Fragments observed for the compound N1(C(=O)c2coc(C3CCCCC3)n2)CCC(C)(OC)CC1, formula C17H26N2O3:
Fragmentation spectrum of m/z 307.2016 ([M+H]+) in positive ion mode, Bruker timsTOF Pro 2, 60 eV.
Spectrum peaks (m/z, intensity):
96.0083 999 C4H2NO2+
178.0868 958 C10H12NO2+
150.0920 862 C9H12NO+
95.0858 625 C7H11+
83.0859 552 C6H11+
79.0545 187 C6H7+
81.0703 184 C6H9+
80.0497 137 C5H6N+
122.0968 90 C8H12N+
93.0698 83 C7H9+
77.0387 74 C6H5+
96.0448 52 C5H6NO+
